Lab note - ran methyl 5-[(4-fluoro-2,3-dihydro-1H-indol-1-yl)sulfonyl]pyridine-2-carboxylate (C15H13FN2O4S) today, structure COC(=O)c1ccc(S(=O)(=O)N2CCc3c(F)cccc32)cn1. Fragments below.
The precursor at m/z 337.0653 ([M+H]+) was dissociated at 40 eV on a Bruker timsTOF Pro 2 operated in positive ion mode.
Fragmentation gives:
<peaks>
213.0831	0.34
212.0748	0.05
211.0678	0.03
202.0174	0.06
198.0598	0.05
196.0565	0.05
193.0768	0.05
186.0724	0.11
185.0644	0.05
172.0568	0.08
169.9917	0.21
160.0072	0.04
141.9967	0.43
137.0481	0.27
136.0566	1.00
109.0457	0.14
106.0294	0.10
105.0220	0.18
78.0348	0.12
77.0271	0.05
</peaks>
